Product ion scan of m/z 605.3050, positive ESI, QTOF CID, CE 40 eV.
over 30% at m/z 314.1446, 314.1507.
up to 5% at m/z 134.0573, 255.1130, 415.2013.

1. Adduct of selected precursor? [2M+Na]+
2. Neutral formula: C15H21N3O3
3. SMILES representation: NC(=O)CC1(O)CCCN(C(=O)c2cc[nH]c2C2CC2)C1
